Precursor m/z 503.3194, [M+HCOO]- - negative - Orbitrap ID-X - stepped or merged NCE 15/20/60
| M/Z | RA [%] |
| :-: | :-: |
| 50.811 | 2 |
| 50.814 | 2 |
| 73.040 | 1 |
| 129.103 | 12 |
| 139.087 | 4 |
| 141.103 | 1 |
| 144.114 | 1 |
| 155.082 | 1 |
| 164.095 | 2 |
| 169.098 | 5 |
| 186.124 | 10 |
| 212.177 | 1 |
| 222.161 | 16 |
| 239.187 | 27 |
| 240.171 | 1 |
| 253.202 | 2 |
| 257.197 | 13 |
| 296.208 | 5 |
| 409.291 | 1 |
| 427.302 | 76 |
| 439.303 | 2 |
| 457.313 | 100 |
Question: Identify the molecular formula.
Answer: C21H42N6O5
Question: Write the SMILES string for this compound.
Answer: CC(C)CC(N)C(=O)NC(CO)C(=O)NC(CCCCN)C(=O)NC(CC(C)C)C(N)=O
Question: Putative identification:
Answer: LSKL, Inhibitor of Thrombospondin (TSP-1)
